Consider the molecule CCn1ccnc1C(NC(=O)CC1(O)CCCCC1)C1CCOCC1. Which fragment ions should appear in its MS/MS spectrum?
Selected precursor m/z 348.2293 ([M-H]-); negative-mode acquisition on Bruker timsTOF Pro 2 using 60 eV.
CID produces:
67.0303  7 "C3H3N2-", 81.0440  3 "C4H5N2-", 82.0660  3 "C5H8N-",
94.0409  21, 95.0627  2 "C5H7N2-", 105.0460  6 "C6H5N2-",
124.0753  7 "C7H10NO-", 131.0602  14 "C8H7N2-", 133.0764  100 "C8H9N2-",
163.0888  19 "C9H11N2O-", 180.1138  38 "C9H14N3O-", 222.1229  3 "C11H16N3O2-"
Ion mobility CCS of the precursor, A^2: 196.3
